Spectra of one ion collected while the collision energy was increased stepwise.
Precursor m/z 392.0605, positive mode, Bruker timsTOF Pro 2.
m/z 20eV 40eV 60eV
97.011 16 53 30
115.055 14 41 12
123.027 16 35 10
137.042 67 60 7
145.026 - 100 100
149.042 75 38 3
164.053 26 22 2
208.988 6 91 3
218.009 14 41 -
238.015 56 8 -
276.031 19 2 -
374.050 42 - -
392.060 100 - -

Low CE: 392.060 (C16H17F3NO3S2+) most intense. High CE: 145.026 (C7H4F3+) most intense.
ADDUCT: [M+H]+
FRAGMENTS: 374.050 C16H15F3NO2S2+, 238.015 C8H7F3NO2S+, 218.009 C11H8NS2+, 208.988 C7H4F3O2S+, 164.053 C9H10NS+, 149.042 C9H9S+, 145.026 C7H4F3+, 137.042 C8H9S+
FORMULA: C16H16F3NO3S2
SMILES: O=S(=O)(c1ccccc1C(F)(F)F)N1CC(CO)C(c2ccsc2)C1
